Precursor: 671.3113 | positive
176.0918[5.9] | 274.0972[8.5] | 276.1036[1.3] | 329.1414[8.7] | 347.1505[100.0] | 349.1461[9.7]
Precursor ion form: [2M+Na]+. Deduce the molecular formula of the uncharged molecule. C17H25ClN2O2. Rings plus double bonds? 6. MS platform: Bruker timsTOF Pro 2. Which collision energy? 60 eV. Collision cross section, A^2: 250.0.
